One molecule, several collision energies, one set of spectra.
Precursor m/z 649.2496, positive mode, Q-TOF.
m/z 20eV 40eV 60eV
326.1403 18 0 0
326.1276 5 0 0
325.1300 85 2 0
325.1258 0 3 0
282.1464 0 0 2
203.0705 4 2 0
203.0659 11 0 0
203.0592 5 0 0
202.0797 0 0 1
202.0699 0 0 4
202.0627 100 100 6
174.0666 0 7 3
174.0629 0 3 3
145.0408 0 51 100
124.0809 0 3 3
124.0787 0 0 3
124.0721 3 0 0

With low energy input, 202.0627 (C10H8N3O2+) is the prominent product ion; with high energy input, 145.0408 (C8H5N2O+) is.
Ion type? [2M+H]+
Which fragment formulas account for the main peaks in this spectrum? 325.1300 C17H17N4O3+; 202.0627 C10H8N3O2+; 145.0408 C8H5N2O+
Neutral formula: C17H16N4O3
Compound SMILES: COc1cccc(NC(=O)CNC(=O)c2ccc3[nH]ncc3c2)c1
